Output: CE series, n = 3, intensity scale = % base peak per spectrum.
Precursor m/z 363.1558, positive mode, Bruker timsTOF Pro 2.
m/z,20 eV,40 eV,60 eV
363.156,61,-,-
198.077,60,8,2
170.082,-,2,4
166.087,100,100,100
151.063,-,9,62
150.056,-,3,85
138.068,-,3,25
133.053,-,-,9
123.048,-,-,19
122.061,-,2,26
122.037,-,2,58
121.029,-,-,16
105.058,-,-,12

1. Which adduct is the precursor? [M+H]+
2. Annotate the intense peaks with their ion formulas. 198.077 C9H12NO4+, 166.087 C9H12NO2+, 151.063 C8H9NO2+, 150.056 C8H8NO2+, 138.068 C8H10O2+, 122.061 C7H8NO+, 122.037 C7H6O2+, 121.029 C7H5O2+
3. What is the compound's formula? C18H22N2O6
4. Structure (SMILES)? COc1cc(N2CC(C(=O)N3CCC(C(=O)O)C3)CC2=O)ccc1OC
